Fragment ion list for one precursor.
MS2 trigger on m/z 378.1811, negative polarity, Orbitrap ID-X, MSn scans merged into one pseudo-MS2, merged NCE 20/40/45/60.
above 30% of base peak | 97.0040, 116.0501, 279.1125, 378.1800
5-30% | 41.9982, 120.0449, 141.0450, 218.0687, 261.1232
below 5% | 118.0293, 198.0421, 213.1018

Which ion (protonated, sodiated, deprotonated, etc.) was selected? [M-H]-
Which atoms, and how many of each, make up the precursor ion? C22H24N3O3-
Annotate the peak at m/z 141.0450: C9H5N2-
The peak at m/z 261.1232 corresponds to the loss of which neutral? C8H7N
Predicted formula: C22H25N3O3
Which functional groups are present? amide, methoxy, benzene ring, indole
Exam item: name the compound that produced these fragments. EiM08-08769
Assigned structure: COc1ccc(CNC(=O)C(NC(=O)c2cc3ccccc3[nH]2)C(C)C)cc1
